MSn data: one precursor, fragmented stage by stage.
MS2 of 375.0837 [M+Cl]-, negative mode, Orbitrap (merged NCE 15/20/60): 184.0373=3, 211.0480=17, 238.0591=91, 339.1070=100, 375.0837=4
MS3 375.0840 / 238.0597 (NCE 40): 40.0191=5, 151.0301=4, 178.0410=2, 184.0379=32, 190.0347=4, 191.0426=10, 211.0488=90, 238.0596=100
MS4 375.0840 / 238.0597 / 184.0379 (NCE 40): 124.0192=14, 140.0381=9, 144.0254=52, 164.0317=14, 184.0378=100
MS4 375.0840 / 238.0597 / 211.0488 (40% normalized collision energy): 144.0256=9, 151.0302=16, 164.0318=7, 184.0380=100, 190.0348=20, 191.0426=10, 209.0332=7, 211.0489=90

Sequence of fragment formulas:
C15H15ClF3N4O2-, minus C4H8ClNO2 gives C11H7F3N3-, minus C2H2N2 gives C9H5F3N-
C15H15ClF3N4O2-, minus C4H8ClNO2 gives C11H7F3N3-, minus CHN gives C10H6F3N2-
1. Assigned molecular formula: C15H15F3N4O2
2. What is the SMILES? CC(CO)NC(=O)Nc1cnc(-c2cccc(C(F)(F)F)c2)cn1
